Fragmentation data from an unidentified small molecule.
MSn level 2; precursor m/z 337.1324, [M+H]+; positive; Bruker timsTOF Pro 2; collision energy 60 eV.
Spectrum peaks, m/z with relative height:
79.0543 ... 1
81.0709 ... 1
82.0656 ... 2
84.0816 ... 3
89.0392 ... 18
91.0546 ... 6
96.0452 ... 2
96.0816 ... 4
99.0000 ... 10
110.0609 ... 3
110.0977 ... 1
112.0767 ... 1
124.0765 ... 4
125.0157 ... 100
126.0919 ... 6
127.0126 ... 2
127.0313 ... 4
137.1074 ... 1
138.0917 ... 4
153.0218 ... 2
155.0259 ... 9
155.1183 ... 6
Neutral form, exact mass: 336.1241. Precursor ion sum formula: C17H22ClN2O3+. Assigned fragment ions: 155.0259 C8H8ClO+, 125.0157 C7H6Cl+, 99.0000 C5H4Cl+, 91.0546 C7H7+, 89.0392 C7H5+. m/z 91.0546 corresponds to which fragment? C7H7+. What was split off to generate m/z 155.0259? C9H14N2O2. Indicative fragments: 125.0157 = chlorobenzyl, 91.0546 = benzyl/tropylium, 84.0816 = tetrahydropyridinium (piperidine type). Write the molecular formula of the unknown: C17H21ClN2O3. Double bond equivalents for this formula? 8. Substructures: amide; lactam; methoxy; benzene ring; piperidine; aryl chloride. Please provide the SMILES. COc1ccc(Cl)cc1CC(=O)N1CCCC2C(=O)N(C)CC21.
